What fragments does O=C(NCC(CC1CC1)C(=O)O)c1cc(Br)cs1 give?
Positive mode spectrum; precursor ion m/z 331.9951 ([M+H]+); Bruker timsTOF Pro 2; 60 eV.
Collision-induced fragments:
77.040 <2>(C6H5+) 79.055 <11>(C6H7+) 81.071 <8>(C6H9+) 81.988 <15>(C4H2S+) 109.983 <2>(C5H2OS+) 116.934 <17> 160.906 <25>(C4H2BrS+) 188.901 <100>(C5H2BrOS+)
Collision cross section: 166.4
